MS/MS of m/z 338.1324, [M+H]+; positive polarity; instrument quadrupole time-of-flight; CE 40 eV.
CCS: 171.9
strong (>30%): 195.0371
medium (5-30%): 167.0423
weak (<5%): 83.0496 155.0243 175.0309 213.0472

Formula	C16H17F2N3O3
Precursor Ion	C16H18F2N3O3+
Rdbe	9
Groups	amide; benzene ring; morpholine; imidazole
Name	9-[2-(difluoromethyl)-1H-1,3-benzodiazole-4-carbonyl]-2,6-dioxa-9-azaspiro[4.5]decane
Smiles	FC(F)c1nc2c(C(=O)N3CCOC4(CCOC4)C3)cccc2[nH]1
